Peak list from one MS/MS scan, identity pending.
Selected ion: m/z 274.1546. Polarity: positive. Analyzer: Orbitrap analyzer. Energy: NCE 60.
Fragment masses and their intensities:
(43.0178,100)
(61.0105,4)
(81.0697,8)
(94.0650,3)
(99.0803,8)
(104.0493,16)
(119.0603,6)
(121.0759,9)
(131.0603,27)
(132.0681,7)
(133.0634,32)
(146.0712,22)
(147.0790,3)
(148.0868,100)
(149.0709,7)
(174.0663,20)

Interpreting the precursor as [M+H]+ gives M = 274.1546 - 1.0073, i.e. 273.1473 Da.
Candidate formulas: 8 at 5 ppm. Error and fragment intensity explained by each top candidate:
C15H19N3O2 -1.5 ppm, 99%
C8H19N9S -4.0 ppm, 51%
C8H16FN9O +4.2 ppm, 86%
The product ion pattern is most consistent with C15H19N3O2 (mass error -1.5 ppm, RDBE 8).
Assigned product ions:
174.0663 C9H8N3O+, loss of C6H12O
148.0868 C8H10N3+, loss of C7H10O2
146.0712 C8H8N3+, loss of C7H12O2
133.0634 C7H7N3+, loss of C8H13O2
131.0603 C8H7N2+, loss of C7H13NO2
104.0493 C7H6N+, loss of C8H14N2O2
99.0803 C6H11O+, loss of C9H9N3O
81.0697 C6H9+, loss of C9H11N3O2
43.0178 C2H3O+, loss of C13H17N3O
Which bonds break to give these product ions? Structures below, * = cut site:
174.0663 *C(=O)Nc1cc(C)c2cn[nH]c2c1
148.0868 *Nc1cc(C)c2cn[nH]c2c1
146.0712 *Nc1cc(C)c2cn[nH]c2c1
133.0634 *Nc1cc(*)c2cn[nH]c2c1
Hence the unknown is Cc1cc(NC(=O)C2OC(C)CC2C)cc2[nH]ncc12, corresponding to C15H19N3O2.
